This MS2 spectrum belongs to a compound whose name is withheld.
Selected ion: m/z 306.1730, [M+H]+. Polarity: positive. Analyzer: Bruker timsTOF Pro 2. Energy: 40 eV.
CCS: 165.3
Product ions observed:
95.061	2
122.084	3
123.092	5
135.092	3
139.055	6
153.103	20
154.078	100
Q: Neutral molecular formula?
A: C15H20FN5O
Q: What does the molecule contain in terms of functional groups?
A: aniline nitrogen; pyrazole; pyrimidine; aryl fluoride
Q: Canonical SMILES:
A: CCc1ncnc(NCC2CCOC2c2ccnn2C)c1F
